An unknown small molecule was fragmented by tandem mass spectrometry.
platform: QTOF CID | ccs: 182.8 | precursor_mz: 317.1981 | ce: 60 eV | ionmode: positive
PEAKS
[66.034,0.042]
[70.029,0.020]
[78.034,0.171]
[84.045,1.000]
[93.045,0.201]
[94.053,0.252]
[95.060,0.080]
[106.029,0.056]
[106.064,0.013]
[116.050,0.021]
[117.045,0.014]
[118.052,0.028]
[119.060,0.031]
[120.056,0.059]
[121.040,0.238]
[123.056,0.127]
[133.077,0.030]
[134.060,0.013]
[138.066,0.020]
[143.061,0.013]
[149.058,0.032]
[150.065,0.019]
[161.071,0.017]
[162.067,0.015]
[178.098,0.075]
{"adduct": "[M+H]+", "neutral_mass": "316.1899", "precursor_ion": "C17H25N4O2+", "fragments": "121.040 C6H5N2O+, 94.053 C5H6N2+, 84.045 C4H6NO+", "formula": "C17H24N4O2", "rdbe": "8", "groups": "amide; lactam; aniline nitrogen; pyridine", "smiles": "C=CCNC(=O)c1ccc(NC2CC(=O)N(C(C)(C)C)C2)nc1"}
